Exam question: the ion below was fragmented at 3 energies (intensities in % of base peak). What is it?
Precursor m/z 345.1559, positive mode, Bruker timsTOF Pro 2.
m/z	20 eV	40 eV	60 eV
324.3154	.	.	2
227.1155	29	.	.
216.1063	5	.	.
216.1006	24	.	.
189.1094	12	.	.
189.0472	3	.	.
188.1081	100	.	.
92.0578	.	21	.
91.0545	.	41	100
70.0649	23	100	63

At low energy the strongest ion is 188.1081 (C12H14NO+), but at high energy 91.0545 (C7H7+) outgrows it.
{"adduct": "[M+H]+", "fragments": "227.1155 C9H15N4O3+; 216.1006 C13H14NO2+; 188.1081 C12H14NO+; 91.0545 C7H7+; 70.0649 C4H8N+", "formula": "C17H20N4O4", "smiles": "O=C(NCCc1nc(=O)o[nH]1)C1CCCN1C(=O)Cc1ccccc1"}
